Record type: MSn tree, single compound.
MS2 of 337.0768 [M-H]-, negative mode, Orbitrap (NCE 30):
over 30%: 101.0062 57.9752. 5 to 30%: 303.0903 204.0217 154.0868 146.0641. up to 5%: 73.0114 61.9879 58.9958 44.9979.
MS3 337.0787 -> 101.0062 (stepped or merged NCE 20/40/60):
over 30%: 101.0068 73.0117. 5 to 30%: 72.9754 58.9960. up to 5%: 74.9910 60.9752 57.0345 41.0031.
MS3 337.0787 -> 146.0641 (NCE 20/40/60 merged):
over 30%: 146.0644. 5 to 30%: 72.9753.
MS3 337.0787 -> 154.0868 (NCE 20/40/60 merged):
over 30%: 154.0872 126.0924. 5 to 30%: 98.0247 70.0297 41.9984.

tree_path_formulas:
C16H18ClN2O2S- -(C10H6ClNO)-> C6H12NOS-
FORMULA: C16H19ClN2O2S
SMILES: CC(C)(C)NC(=O)CSCc1cc(-c2ccc(Cl)cc2)no1
